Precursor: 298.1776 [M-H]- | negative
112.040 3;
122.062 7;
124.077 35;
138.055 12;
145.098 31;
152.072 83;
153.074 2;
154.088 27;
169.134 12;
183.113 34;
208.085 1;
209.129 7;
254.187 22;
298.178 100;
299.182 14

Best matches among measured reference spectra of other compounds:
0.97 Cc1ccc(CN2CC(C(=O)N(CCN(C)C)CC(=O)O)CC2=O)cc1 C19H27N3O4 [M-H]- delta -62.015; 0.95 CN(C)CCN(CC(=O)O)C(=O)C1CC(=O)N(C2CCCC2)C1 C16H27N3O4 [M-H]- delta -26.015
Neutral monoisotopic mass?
299.1845
What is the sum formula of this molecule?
C14H25N3O4
Precursor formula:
C14H24N3O4-
Which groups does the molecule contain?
carboxylic acid, amide, lactam, tertiary amine
Which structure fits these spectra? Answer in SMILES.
C(=O)(O)CN(CCN(C)C)C(=O)C1CC(=O)N(C(C)C)C1
Name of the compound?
2-{N-[2-(dimethylamino)ethyl]-1-[5-oxo-1-(propan-2-yl)pyrrolidin-3-yl]formamido}acetic acid
Instrument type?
Bruker timsTOF Pro 2
Collision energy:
20 eV
CCS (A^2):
178.3
